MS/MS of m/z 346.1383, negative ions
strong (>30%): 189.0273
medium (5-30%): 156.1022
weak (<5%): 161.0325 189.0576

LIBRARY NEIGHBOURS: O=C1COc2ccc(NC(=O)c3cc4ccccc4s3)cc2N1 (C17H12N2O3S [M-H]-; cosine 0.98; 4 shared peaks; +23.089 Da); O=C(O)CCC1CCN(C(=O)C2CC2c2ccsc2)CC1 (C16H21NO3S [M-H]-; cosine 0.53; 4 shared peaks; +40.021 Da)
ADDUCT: [M-H]-
CANDIDATE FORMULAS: C15H20F3N3O3 (-0.3 ppm), C11H27FN3O4PS (+3.4 ppm), C12H21F4N3O4 (-3.6 ppm); 32 CHNOPSFCl formulas within 5 ppm
FORMULA: C15H20F3N3O3
PRECURSOR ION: C15H19F3N3O3-
FRAGMENTS: 156.1022 C8H14NO2-
SMILES: O=C(Cc1cc(C(F)(F)F)nn1C)N1CCCC(CCC(=O)O)C1
INSTRUMENT: Orbitrap ID-X
COLLISION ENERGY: NCE 30%
